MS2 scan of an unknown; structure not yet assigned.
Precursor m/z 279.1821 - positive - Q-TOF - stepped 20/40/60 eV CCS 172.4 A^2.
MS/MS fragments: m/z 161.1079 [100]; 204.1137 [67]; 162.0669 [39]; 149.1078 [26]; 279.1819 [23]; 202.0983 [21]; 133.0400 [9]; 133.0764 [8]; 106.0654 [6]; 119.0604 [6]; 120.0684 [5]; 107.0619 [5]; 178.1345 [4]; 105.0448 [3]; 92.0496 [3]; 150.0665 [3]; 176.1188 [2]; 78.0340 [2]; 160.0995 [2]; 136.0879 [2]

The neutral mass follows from [M+H]+ as 279.1821 - 1.0073 = 278.1748 Da.
Note: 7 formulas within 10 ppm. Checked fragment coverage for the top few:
C14H22N4O2 +2.0 ppm, 92%
C11H23FN4O3 -2.1 ppm, 2%
C12H27N2O3P -4.0 ppm, 2%
C9H23ClN8 +5.0 ppm, 46%
Record: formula C14H22N4O2; mass accuracy +2.0 ppm; RDBE 6; chosen by fragment support.
Fragment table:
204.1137 C11H14N3O+, loss of C3H9NO
202.0983 C11H12N3O+, loss of C3H11NO
162.0669 C8H8N3O+, loss of C6H15NO
161.1079 C10H13N2+, loss of C4H10N2O2
149.1078 C9H13N2+, loss of C5H10N2O2
133.0764 C8H9N2+, loss of C6H14N2O2
133.0400 C7H5N2O+, loss of C7H18N2O
120.0684 C7H8N2+, loss of C7H15N2O2
119.0604 C7H7N2+, loss of C7H16N2O2
These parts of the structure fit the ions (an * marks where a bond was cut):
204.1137 *C(=O)NCc1ccc(N2CCCC2)nc1
202.0983 *C(=O)NCc1ccc(N2CCCC2)nc1
162.0669 *CNC(=O)NCc1ccc(*)nc1
161.1079 *Cc1ccc(N2CCCC2)nc1
Note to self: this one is CC(O)CNC(=O)NCc1ccc(N2CCCC2)nc1, C14H22N4O2.
